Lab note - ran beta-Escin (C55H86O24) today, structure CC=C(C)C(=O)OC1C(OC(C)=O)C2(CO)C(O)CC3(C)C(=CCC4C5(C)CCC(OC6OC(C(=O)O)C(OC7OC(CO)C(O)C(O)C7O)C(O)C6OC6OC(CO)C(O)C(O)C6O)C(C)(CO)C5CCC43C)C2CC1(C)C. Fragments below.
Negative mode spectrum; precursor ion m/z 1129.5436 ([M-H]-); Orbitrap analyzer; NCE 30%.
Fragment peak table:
(179.0549, 16) <C6H11O6->, (139.0028, 60), (119.0342, 38) <C4H7O4->, (113.0236, 58) <C5H5O3->, (101.0237, 73) <C4H5O3->, (99.0445, 15) <C5H7O2->, (95.0131, 21) <C5H3O2->, (89.0237, 85) <C3H5O3->, (85.0288, 100) <C4H5O2->, (71.0132, 50) <C3H3O2->, (59.0132, 39) <C2H3O2->
